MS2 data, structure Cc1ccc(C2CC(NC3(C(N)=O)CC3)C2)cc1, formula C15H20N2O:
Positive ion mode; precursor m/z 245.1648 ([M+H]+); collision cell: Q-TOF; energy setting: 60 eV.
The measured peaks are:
above 30% of base peak: m/z 115.055, 105.071, 129.071, 128.063, 77.040, 91.056
5-30%: m/z 103.055, 79.056, 127.055, 117.071
below 5%: m/z 141.071, 153.072, 158.097, 102.047, 143.073, 144.081, 143.086, 152.063, 89.040
Ion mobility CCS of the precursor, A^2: 162.6
